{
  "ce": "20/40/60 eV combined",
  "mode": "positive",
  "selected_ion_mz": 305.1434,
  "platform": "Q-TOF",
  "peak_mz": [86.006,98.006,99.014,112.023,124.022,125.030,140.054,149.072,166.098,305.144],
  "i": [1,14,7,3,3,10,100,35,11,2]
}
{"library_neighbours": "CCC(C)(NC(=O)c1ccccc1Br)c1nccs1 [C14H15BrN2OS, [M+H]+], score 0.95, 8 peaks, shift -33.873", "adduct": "[M+H]+", "neutral_mass": "304.1358", "formula": "C15H20N4OS", "fragments": "166.098 C8H12N3O+, 149.072 C8H9N2O+, 140.054 C7H10NS+, 125.030 C6H7NS+, 112.023 C5H6NS+", "smiles": "CCC(C)(NC(=O)c1cc(C2CC2)n(C)n1)c1nccs1"}
